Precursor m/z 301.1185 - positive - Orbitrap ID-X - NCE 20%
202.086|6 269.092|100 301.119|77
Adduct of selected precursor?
[M+H]+
Candidate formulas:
C16H16N2O4 (+0.7 ppm), C16H22ClFS (-0.8 ppm), C9H16N8O2S (-1.6 ppm), C9H22ClN4O3P (-1.9 ppm), C12H20F3O3P (+3.4 ppm); 20 CHNOPSFCl formulas within 5 ppm
Based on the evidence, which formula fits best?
C16H16N2O4
Q: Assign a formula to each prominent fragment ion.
269.092 C15H13N2O3+; 202.086 C12H12NO2+
Enter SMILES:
COC(=O)C1=C(N)OC2=C(C(=O)CCC2)C1c1cccnc1
